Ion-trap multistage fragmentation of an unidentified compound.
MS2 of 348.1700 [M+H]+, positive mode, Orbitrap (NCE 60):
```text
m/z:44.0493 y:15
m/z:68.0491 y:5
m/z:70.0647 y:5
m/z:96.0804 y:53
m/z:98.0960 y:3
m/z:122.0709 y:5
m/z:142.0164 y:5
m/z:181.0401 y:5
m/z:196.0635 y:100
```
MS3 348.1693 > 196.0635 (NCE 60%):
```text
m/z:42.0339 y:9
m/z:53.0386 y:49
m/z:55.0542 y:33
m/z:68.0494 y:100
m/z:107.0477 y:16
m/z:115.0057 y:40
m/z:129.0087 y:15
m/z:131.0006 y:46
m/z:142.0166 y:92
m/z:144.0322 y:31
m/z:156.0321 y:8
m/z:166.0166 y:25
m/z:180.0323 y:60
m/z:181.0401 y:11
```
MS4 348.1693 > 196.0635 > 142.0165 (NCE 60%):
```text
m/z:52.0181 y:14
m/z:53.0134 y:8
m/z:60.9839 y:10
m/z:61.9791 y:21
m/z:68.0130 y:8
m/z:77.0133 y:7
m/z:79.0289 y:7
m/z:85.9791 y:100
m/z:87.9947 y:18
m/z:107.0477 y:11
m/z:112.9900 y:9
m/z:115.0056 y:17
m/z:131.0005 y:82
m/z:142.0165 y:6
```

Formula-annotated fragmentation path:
C16H23ClN7+ -(C7H12N4)-> C9H11ClN3+ -(C4H6)-> C5H5ClN3+
FORMULA: C16H22ClN7
SMILES: CN(c1ncc(Cl)cn1)C1CCN(Cc2nnc3n2CCC3)CC1
